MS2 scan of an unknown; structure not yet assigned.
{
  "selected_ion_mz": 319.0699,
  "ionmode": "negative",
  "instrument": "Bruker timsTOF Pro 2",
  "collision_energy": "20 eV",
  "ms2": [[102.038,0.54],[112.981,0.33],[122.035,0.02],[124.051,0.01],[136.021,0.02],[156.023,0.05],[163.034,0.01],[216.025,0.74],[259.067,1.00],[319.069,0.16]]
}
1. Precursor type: [M-H]-
2. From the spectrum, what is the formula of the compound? C14H16N4OS2
3. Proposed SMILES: O=C(NCc1nnc(-c2ccccc2)s1)N1CCSCC1
